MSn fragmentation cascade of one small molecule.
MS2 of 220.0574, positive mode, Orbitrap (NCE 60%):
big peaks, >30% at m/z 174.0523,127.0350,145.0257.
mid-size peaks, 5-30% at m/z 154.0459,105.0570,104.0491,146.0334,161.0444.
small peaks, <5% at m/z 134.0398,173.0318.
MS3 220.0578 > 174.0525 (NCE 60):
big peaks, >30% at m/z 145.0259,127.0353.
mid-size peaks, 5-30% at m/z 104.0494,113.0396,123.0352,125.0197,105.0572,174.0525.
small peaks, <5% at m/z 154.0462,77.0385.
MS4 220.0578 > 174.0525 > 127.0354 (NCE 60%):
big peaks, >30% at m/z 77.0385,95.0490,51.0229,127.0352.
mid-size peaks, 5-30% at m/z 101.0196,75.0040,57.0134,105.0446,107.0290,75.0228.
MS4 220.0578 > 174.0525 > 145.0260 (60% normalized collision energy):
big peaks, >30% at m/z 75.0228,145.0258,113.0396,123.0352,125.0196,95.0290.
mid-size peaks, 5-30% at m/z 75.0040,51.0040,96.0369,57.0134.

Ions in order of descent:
C9H9F3NO2+ -(CH2O2)-> C8H7F3N+ -(CH2FN)-> C7H5F2+
C9H9F3NO2+ -(CH2O2)-> C8H7F3N+ -(CH3N)-> C7H4F3+
Question: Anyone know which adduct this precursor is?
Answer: [M+H]+
Question: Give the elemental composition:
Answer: C9H8F3NO2
Question: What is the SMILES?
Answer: O=C(O)CNc1cccc(C(F)(F)F)c1
